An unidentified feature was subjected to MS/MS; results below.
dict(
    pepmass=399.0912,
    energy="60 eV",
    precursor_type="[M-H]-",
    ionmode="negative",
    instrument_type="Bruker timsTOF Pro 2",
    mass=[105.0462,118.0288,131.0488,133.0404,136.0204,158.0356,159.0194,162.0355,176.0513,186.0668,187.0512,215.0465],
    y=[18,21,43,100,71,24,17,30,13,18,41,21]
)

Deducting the [M-H]- adduct from the precursor gives 399.0912 + 1.0073 = 400.0985 Da.
Mass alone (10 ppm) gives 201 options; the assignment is C19H14F2N4O4, error +0.4 ppm, RDBE 14.
Fragment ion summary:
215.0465 C11H7N2O3-, loss of C8H6F2N2O
186.0668 C10H8N3O-, loss of C9H5F2NO3
162.0355 C9H5FNO-, loss of C10H8FN3O3
159.0194 C8H3N2O2-, loss of C11H10F2N2O2
158.0356 C8H4N3O-, loss of C11H9F2NO3
136.0204 C7H3FNO-, loss of C12H10FN3O3
133.0404 C7H5N2O-, loss of C12H8F2N2O3
131.0488 C9H7O-, loss of C10H6F2N4O3
118.0288 C7H4NO-, loss of C12H9F2N3O3
Fragment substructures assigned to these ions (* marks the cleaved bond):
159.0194 *c1ccc(-c2noc(=O)[nH]2)cc1
118.0288 *C(=O)Nc1ccc(*)cc1
Formula C19H14F2N4O4 - structure O=C(Nc1ccc(-c2noc(=O)[nH]2)cc1)C1CC(=O)N(c2ccc(F)cc2F)C1.
Closely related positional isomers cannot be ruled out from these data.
